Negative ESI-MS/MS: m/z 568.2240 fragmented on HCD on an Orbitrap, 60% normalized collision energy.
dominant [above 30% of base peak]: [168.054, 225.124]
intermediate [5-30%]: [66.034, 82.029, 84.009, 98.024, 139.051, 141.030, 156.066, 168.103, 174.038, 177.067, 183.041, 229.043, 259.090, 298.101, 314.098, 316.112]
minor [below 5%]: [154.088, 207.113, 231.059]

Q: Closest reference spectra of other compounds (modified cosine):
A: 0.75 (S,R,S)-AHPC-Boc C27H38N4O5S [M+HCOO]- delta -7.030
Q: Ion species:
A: [M+HCOO]-
Q: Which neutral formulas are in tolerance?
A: C26H41Cl2F2NOS (+0.8 ppm), C27H33N5O4S (+0.9 ppm), C28H34F4NO2P (-1.0 ppm); 148 CHNOPSFCl formulas within 5 ppm
Q: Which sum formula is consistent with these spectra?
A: C27H33N5O4S
Q: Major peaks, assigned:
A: 316.112 C16H18N3O2S-, 225.124 C11H17N2O3-, 174.038 C10H8NS-
Q: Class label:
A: Amino acids, peptides, and analogues
Q: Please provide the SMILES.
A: Cc1ncsc1-c1ccc(CNC(=O)C2CC(O)CN2C(=O)C(NC(=O)C2(C#N)CC2)C(C)(C)C)cc1
